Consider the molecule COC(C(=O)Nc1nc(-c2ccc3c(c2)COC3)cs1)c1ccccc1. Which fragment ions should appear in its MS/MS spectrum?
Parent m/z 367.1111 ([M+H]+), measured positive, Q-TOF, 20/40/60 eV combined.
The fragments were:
147.027	10
172.022	3 C10H6NS+
250.069	3
276.072	3
277.080	17 C17H13N2S+
305.076	2 C18H13N2OS+
307.092	100 C18H15N2OS+
335.086	5 C19H15N2O2S+
367.113	3 C20H19N2O3S+
Ion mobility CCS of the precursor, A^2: 194.7
